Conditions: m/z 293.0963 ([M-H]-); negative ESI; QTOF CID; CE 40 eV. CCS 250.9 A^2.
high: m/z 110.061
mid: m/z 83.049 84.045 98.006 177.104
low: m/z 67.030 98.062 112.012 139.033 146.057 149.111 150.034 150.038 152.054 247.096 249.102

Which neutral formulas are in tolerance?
C14H18N2O3S (-0.8 ppm), C17H14F4 (+1.4 ppm), C14H21ClF2S (+5.2 ppm), C11H16F6O2 (-6.4 ppm); 38 CHNOPSFCl formulas within 10 ppm
Determine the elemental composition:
C14H18N2O3S
Which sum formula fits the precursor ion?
C14H17N2O3S-
Main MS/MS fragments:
110.061 C6H8NO-; 98.006 C4H4NS-; 84.045 C4H6NO-; 83.049 C5H7O-
SMILES:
Cc1csc(C2CCN(C(=O)C3(C(=O)O)CC3)CC2)n1
